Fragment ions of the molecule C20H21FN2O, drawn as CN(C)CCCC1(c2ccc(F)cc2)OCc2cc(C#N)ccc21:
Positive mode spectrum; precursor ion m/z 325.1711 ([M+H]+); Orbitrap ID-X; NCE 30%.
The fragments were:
58.0647 ... 94 (C3H8N+), 109.0444 ... 999 (C7H6F+), 116.0491 ... 128 (C8H6N+), 166.0649 ... 66 (C12H8N+), 234.0710 ... 122 (C16H9FN+), 262.1019 ... 464 (C18H13FN+), 325.1707 ... 294 (C20H22FN2O+)
